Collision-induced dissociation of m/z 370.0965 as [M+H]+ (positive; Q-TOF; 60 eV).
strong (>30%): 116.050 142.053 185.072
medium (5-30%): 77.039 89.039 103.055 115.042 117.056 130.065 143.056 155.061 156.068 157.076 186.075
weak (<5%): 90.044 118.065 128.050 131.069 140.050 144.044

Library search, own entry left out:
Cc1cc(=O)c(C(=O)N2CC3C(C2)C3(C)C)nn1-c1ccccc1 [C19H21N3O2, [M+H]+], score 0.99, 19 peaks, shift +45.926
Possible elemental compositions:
C12H22Cl2N5O2P (+1.1 ppm), C19H16ClN3O3 (+3.3 ppm), C16H18Cl2FN5 (-8.4 ppm), C12H21ClN3O6P (+9.7 ppm); 128 CHNOPSFCl formulas within 10 ppm
Molecular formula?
C19H16ClN3O3
Note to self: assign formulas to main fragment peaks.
185.072 C11H9N2O+, 142.053 C9H6N2+, 89.039 C7H5+
What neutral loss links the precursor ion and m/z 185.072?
C8H8ClNO2
Diagnostic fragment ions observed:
77.039 = phenyl
Compound:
methyl 2-chloro-4-(5-methyl-1-phenyl-1H-pyrazole-3-amido)benzoate
Putative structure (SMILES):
COC(=O)c1ccc(NC(=O)c2cc(C)n(-c3ccccc3)n2)cc1Cl
